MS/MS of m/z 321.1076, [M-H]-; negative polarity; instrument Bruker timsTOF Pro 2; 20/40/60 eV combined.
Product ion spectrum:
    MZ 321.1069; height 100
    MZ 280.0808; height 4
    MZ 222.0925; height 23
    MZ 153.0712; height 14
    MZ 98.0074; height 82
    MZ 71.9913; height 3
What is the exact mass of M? 322.1140
What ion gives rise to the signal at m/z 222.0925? C15H12NO-
Loss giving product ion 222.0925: C4H5NS
Best-fit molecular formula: C19H18N2OS
What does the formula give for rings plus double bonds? 12
Which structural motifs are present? amide; benzene ring
What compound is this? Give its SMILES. C(=O)(NC(C)c1ccc(-c2ccccc2)cc1)c1csnc1C
